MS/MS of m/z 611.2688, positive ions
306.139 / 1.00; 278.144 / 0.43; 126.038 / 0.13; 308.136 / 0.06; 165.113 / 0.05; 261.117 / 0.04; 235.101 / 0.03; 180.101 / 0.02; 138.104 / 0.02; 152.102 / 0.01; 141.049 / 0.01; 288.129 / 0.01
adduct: [2M+H]+
formula: C14H19N5OS
fragments: 306.139 C14H20N5OS+, 278.144 C13H20N5S+, 126.038 C6H8NS+
smiles: CCc1nc(CN2CCN(c3cnn(C)c3)C(=O)C2)cs1
instrument: Bruker timsTOF Pro 2
collision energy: 40 eV
ccs: 240.6
